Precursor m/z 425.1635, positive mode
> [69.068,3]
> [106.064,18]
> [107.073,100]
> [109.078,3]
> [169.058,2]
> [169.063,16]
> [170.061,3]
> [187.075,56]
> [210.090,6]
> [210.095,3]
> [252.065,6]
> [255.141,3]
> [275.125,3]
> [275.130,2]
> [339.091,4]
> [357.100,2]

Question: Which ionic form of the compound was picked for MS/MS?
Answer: [M+H]+
Question: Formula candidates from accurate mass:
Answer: C22H24N4O3S (-1.6 ppm), C14H31ClF2N4O2S2 (+4.1 ppm), C18H26ClN6O2P (+4.4 ppm), C12H27F2N4O8P (+6.5 ppm), C19H27F3O5S (+7.3 ppm); 198 CHNOPSFCl formulas within 10 ppm
Question: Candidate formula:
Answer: C22H24N4O3S
Question: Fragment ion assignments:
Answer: 339.091 C17H15N4O2S+, 107.073 C7H9N+, 106.064 C7H8N+
Question: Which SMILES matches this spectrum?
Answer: CC(C1CC1)n1nccc1NC(=O)c1cccc(S(=O)(=O)N(C)c2ccccc2)c1
Question: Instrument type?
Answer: Bruker timsTOF Pro 2
Question: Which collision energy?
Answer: 40 eV
Question: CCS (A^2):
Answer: 197.8
